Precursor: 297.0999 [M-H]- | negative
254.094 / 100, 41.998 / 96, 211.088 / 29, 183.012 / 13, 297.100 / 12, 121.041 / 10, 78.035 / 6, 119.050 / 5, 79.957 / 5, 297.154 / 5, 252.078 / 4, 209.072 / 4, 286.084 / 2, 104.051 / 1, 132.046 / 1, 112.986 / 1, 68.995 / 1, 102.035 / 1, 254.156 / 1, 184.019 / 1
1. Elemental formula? C15H14N4O3
2. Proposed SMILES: NC(=O)c1cccc(C(=O)NC(C(N)=O)c2ccccc2)n1
3. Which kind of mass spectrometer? Orbitrap ID-X, MSn scans merged into one pseudo-MS2
4. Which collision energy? stepped or merged NCE 15/20/40/45/60
